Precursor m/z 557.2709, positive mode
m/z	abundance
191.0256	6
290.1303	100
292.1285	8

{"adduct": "[2M+Na]+", "formula": "C13H21N3OS", "fragments": "290.1303 C13H21N3NaOS+; 191.0256 C7H8N2NaOS+", "smiles": "CCc1cnc(CNC(=O)N(C)C(C)C2CC2)s1", "instrument": "Bruker timsTOF Pro 2", "collision_energy": "stepped 20/40/60 eV", "ccs": "236.2"}
